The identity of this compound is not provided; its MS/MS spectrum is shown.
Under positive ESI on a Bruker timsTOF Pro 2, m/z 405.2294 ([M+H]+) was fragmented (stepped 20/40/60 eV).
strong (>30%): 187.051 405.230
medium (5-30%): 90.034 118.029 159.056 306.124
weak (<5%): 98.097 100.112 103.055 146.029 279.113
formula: C24H28N4O2
groups: amide, tertiary amine, benzene ring
smiles: Cc1nnc(-c2ccc(C(=O)NCc3ccc(CN4CCCCCC4)cc3)cc2)o1
